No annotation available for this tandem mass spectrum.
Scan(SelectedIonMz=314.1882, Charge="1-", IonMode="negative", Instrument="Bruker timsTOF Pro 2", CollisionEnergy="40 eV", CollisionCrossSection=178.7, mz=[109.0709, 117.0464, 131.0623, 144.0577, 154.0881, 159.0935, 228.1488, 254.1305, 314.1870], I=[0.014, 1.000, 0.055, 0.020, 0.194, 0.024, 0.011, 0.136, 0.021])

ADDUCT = [M-H]-
FORMULA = C18H25N3O2
SMILES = CCCn1c(CNC2CCCC(C(=O)O)C2)nc2ccccc21
